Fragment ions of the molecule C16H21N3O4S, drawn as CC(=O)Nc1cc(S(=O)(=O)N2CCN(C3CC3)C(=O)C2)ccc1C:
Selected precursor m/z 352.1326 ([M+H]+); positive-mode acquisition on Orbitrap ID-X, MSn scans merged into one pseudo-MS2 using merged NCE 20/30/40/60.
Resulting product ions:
strong (>30%): 79.0540 111.0916 [C6H11N2+] 112.0995 [C6H12N2+] 148.0756 [C9H10NO+] 282.1272 [C13H20N3O2S+] 324.1376 [C15H22N3O3S+]
medium (5-30%): 70.0650 [C4H8N+] 106.0650 [C7H8N+] 107.0490 [C7H7O+] 124.0756 [C7H10NO+] 166.0863 255.0798 [C11H15N2O3S+]
